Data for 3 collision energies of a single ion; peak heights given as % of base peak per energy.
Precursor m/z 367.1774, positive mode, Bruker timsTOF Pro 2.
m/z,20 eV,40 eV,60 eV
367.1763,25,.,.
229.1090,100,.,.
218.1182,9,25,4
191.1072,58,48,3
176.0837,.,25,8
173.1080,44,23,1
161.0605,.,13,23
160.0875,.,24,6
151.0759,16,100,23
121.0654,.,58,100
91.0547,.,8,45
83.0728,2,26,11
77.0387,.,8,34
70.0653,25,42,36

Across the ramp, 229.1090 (C12H13N4O+) is the base peak at the low end and 121.0654 (C8H9O+) at the high end.
Q: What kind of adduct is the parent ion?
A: [M+H]+
Q: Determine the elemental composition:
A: C20H22N4O3
Q: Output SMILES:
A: COc1ccc(C2CCCN2C(=O)Cn2nnc3ccccc32)c(OC)c1
